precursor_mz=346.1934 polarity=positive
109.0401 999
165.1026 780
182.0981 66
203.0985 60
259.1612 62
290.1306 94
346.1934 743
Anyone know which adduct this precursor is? [M+H]+. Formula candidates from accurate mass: C20H28NO2P (+1.0 ppm), C19H24FN3O2 (+2.5 ppm), C14H25ClFN7 (+5.0 ppm), C24H24FN (-9.1 ppm); 39 CHNOPSFCl formulas within 10 ppm. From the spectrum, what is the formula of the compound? C19H24FN3O2. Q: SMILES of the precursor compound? Cc1c(C(=O)N2CCOC(c3cccc(F)c3)C2)cnn1CC(C)C. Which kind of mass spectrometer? Bruker timsTOF Pro 2. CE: stepped 20/40/60 eV. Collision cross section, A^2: 186.9.
